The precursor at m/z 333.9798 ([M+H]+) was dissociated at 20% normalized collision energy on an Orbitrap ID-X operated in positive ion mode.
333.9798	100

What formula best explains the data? C11H7BrF3N3O.
